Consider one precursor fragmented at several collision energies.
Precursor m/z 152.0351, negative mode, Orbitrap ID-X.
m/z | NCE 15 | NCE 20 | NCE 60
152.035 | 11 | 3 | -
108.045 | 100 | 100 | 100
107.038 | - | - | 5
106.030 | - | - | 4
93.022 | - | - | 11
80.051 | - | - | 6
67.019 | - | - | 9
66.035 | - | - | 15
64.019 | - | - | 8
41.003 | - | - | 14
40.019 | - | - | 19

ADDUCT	[M-H]-
FRAGMENTS	108.045 C6H6NO-; 93.022 C5H3NO-; 66.035 C4H4N-
FORMULA	C7H7NO3
SMILES	Cc1cc(C(=O)O)[nH]c(=O)c1
